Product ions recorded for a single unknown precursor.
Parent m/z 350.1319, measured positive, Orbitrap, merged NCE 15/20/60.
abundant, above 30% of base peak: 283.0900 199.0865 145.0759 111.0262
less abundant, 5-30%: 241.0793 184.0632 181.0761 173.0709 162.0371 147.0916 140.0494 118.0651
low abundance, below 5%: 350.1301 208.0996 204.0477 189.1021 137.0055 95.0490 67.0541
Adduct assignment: [M+H]+. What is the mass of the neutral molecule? 349.1249. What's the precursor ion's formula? C20H20N3OS+. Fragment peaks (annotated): 283.0900 C16H15N2OS+, 199.0865 C12H11N2O+, 145.0759 C9H9N2+. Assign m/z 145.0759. C9H9N2+. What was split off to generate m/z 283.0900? C4H5N. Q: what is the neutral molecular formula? C20H19N3OS. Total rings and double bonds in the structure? 13. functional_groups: amide; benzene ring; indole; thiophene. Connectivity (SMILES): Cn1ccc2cc(NC(=O)CC(c3ccsc3)n3cccc3)ccc21.
